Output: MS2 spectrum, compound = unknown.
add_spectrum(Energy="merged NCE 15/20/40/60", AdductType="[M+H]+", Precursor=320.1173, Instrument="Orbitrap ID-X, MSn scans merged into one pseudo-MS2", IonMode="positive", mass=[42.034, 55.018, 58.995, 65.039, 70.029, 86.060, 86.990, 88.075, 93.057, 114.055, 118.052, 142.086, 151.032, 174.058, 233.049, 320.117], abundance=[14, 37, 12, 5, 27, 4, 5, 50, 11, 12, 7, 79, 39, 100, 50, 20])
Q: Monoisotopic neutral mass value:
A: 319.1103
Q: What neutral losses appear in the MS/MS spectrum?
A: C4H9NO (morpholine) to 233.049
Q: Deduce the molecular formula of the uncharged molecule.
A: C14H17N5O2S
Q: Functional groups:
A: amide, thioether, benzene ring, morpholine
Q: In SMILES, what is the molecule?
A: O=C(CCSc1nnnn1-c1ccccc1)N1CCOCC1
